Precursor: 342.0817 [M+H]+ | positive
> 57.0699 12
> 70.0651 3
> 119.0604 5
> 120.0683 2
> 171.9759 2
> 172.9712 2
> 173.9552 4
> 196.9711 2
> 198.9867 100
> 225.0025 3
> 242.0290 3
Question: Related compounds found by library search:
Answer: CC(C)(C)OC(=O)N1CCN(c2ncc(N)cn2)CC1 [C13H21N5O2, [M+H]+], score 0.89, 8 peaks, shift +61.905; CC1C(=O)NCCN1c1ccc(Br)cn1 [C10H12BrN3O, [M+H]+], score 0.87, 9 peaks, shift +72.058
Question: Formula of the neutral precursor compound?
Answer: C14H20BrN3O2
Question: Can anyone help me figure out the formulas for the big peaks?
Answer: 242.0290 C9H13BrN3+; 225.0025 C9H10BrN2+; 198.9867 C7H8BrN2+; 119.0604 C7H7N2+; 57.0699 C4H9+
Question: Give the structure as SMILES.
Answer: CC(C)(C)OC(=O)N1CCN(c2ccc(Br)cn2)CC1
Question: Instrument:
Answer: Orbitrap ID-X
Question: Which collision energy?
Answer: 60% (normalized)
